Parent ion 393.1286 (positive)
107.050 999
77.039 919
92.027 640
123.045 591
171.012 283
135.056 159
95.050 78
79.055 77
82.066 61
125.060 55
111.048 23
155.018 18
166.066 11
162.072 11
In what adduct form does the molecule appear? [M+H]+. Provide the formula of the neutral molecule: C19H21FN2O4S. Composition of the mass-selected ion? C19H22FN2O4S+. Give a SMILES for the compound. C1(C(=O)Nc2ccc(F)cc2)CCN(S(=O)(=O)c2ccc(OC)cc2)CC1. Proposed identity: N-(4-fluorophenyl)-1-(4-methoxybenzenesulfonyl)piperidine-4-carboxamide. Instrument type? Bruker timsTOF Pro 2. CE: 60 eV. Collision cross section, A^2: 190.2.
